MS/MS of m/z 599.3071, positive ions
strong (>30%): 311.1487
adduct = [2M+Na]+
formula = C15H20N4O2
fragments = 311.1487 C15H20N4NaO2+
groups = amide; alcohol; benzene ring
smiles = CCCC(C)(CO)NC(=O)c1ncn(-c2ccccc2)n1
instrument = Bruker timsTOF Pro 2
collision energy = 40 eV
ccs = 259.8
